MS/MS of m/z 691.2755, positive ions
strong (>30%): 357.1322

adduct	[2M+Na]+
neutral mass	334.1430
formula	C19H18N4O2
precursor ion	C38H36N8NaO4+
fragments	357.1322 C19H18N4NaO2+
instrument	Bruker timsTOF Pro 2
collision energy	40 eV
ccs	247.1
